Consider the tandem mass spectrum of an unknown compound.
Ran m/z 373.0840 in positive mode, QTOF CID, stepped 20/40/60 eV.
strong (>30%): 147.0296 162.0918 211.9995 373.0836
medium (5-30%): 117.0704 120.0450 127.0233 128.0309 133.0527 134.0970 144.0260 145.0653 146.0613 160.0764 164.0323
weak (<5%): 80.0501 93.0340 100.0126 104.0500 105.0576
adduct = [M+H]+
precursor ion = C16H16F3N2O3S+
formula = C16H15F3N2O3S
groups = aniline nitrogen, sulfonamide, benzene ring, pyridine, trifluoromethyl
name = 2-ethyl-4-{[6-(trifluoromethyl)pyridin-3-yl]sulfonyl}-3,4-dihydro-2H-1,4-benzoxazine
smiles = CCC1CN(S(=O)(=O)c2ccc(C(F)(F)F)nc2)c2ccccc2O1
